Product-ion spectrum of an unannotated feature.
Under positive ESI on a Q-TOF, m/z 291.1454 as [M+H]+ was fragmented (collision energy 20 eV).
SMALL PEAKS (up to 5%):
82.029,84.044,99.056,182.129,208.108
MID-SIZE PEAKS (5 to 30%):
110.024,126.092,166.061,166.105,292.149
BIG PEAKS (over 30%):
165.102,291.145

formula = C14H18N4O3
smiles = Cc1nnc(CC2CCC(NC(=O)c3conc3C)C2)o1
